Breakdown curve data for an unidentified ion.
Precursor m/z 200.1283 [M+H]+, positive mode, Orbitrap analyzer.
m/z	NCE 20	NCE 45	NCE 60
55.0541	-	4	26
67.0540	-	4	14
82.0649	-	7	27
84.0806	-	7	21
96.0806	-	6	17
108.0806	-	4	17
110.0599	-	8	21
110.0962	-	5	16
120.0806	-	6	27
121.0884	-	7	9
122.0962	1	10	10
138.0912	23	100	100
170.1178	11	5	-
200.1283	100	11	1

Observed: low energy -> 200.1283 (C10H18NO3+) base peak; high energy -> 138.0912 (C8H12NO+) base peak.
Q: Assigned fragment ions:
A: 170.1178 C9H16NO2+, 138.0912 C8H12NO+, 122.0962 C8H12N+, 120.0806 C8H10N+, 110.0962 C7H12N+, 110.0599 C6H8NO+, 108.0806 C7H10N+, 96.0806 C6H10N+
Q: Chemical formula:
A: C10H17NO3
Q: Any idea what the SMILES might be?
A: COCC1(CO)C(=O)C2CCN1CC2
